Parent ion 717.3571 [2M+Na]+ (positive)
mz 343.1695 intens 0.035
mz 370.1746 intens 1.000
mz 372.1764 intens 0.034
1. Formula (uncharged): C18H25N3O4
2. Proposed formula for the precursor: C36H50N6NaO8+
3. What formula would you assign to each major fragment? 370.1746 C18H25N3NaO4+
4. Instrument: Bruker timsTOF Pro 2
5. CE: 20 eV
6. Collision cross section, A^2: 260.9
